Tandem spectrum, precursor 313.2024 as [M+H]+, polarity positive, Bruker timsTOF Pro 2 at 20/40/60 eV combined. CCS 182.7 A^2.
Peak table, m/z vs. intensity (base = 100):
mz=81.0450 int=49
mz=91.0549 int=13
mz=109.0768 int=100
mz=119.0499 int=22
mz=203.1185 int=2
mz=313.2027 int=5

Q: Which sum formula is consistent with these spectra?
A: C18H24N4O
Q: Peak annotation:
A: 119.0499 C8H7O+; 109.0768 C6H9N2+; 91.0549 C7H7+; 81.0450 C4H5N2+
Q: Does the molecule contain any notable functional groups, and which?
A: amide; tertiary amine; benzene ring; piperazine; pyrazole
Q: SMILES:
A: CCn1nccc1CN1CCN(C(=O)c2ccc(C)cc2)CC1
